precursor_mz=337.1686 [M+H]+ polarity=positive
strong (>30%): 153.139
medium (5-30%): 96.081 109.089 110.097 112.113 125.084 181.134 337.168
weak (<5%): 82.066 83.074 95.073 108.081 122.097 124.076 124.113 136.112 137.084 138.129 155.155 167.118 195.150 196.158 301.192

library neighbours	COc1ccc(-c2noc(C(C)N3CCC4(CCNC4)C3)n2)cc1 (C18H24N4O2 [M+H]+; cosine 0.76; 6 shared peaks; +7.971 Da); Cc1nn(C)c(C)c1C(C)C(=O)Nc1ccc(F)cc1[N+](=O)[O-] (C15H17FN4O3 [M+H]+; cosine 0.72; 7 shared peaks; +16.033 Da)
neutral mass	336.1605
candidate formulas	C18H25ClN2O2 (+2.6 ppm), C13H26Cl2N6 (+5.1 ppm), C11H22ClFN8O (+7.2 ppm); 45 CHNOPSFCl formulas within 10 ppm
formula	C18H25ClN2O2
groups	amide, tertiary amine, benzene ring, piperidine, pyrrolidine, aryl chloride
smiles	Cc1cccc(Cl)c1OCC(=O)N1CCC2(CCN(C)CC2)C1
name	2-(2-chloro-6-methylphenoxy)-1-{8-methyl-2,8-diazaspiro[4.5]decan-2-yl}ethan-1-one
instrument	Bruker timsTOF Pro 2
collision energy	40 eV
ccs	179.2
